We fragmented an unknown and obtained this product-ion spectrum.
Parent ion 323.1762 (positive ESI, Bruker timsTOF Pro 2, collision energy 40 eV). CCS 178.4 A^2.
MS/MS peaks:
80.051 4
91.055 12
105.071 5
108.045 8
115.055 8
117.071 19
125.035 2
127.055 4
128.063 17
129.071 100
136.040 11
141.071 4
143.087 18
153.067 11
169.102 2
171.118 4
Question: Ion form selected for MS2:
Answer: [M+H]+
Question: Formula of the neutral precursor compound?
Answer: C20H22N2O2
Question: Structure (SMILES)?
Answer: O=C(NC1C2CCC1Cc1ccccc1C2)c1ocnc1C1CC1
Question: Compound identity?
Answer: 4-cyclopropyl-N-{tricyclo[8.2.1.0,3,8]trideca-3,5,7-trien-13-yl}-1,3-oxazole-5-carboxamide
